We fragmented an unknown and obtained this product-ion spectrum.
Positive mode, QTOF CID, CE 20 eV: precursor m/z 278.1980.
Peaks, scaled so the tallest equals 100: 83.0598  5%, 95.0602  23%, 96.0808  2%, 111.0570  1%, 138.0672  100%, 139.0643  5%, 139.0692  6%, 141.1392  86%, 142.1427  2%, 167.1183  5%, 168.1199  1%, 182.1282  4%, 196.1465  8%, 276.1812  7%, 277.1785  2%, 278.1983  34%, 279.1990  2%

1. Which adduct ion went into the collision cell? [M+H]+
2. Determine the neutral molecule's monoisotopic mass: 277.1903
3. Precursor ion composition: C14H24N5O+
4. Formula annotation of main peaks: 196.1465 C10H18N3O+, 167.1183 C9H15N2O+, 141.1392 C8H17N2+, 138.0672 C6H8N3O+, 95.0602 C5H7N2+
5. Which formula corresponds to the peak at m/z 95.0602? C5H7N2+
6. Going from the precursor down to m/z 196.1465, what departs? C4H6N2
7. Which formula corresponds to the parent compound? C14H23N5O
8. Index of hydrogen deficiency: 6
9. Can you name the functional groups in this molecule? tertiary amine; urea; piperidine; pyrrolidine; imidazole
10. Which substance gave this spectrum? (4aS,7aS)-6-methyl-N-[(1-methyl-1H-imidazol-5-yl)methyl]-octahydro-1H-pyrrolo[3,4-b]pyridine-1-carboxamide
11. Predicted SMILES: C(NC(=O)N1CCCC2CN(C)CC21)c1cncn1C
